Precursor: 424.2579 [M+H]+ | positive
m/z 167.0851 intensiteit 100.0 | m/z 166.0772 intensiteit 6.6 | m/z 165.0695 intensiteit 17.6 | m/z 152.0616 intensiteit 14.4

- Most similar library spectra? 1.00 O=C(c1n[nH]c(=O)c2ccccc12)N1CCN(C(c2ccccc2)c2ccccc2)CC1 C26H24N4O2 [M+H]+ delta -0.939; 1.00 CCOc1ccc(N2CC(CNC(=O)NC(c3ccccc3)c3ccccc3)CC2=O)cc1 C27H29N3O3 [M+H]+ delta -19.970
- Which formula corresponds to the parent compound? C25H33N3O3
- Interpreted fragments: 167.0851 C13H11+; 166.0772 C13H10+; 165.0695 C13H9+
- Annotated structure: CCC(C)C(NC(=O)N1CCN(C(c2ccccc2)c2ccccc2)CC1)C(=O)OC
- Which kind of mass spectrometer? Orbitrap ID-X
- CE: NCE 60%
